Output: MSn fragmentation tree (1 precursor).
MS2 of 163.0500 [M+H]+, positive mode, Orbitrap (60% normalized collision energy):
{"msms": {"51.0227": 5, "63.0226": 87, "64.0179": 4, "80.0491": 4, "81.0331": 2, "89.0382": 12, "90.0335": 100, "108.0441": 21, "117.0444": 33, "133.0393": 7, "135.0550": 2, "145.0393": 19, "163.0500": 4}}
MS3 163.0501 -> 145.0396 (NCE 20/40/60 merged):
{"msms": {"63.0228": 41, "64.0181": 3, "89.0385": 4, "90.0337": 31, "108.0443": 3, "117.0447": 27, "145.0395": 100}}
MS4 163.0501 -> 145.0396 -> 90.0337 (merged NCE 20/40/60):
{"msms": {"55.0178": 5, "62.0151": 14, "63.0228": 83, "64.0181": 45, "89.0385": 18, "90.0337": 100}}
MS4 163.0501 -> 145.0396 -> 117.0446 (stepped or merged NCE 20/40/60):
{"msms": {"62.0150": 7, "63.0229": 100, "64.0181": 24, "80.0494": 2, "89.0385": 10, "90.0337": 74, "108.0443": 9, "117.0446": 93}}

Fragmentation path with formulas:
C8H7N2O2+ -(H2O)-> C8H5N2O+ -(C2HNO)-> C6H4N+
C8H7N2O2+ -(H2O)-> C8H5N2O+ -(CO)-> C7H5N2+
Question: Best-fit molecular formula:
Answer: C8H6N2O2
Question: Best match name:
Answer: pyrrolo[1,2-b]pyridazine-7-carboxylic acid
Question: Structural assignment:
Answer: O=C(O)c1ccc2cccnn12
